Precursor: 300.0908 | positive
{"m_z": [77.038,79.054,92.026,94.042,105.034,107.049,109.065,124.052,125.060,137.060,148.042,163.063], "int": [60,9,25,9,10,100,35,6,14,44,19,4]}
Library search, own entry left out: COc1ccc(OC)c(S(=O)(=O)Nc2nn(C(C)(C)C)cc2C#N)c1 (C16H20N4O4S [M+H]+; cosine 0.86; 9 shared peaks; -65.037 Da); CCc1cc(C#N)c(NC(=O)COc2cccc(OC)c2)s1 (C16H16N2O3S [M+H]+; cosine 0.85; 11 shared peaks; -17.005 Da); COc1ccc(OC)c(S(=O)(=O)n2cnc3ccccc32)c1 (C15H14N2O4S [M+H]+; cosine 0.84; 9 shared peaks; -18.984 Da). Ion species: [M+H]+. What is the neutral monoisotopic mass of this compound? 299.0827. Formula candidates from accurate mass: C14H13N5OS (-1.9 ppm), C8H12F3N5O4 (-2.1 ppm), C13H17NO5S (+2.6 ppm); 36 CHNOPSFCl formulas within 10 ppm. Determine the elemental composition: C13H17NO5S. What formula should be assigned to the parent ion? C13H18NO5S+. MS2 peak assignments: 148.042 C5H10NO2S+, 137.060 C8H9O2+, 125.060 C7H9O2+, 109.065 C7H9O+, 107.049 C7H7O+, 105.034 C7H5O+, 92.026 C6H4O+, 77.038 C6H5+. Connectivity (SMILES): COc1cccc(OCC(=O)NC2CCS(=O)(=O)C2)c1. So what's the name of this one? N-(1,1-dioxo-1lambda6-thiolan-3-yl)-2-(3-methoxyphenoxy)acetamide. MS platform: Bruker timsTOF Pro 2. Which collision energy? 40 eV. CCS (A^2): 169.9.
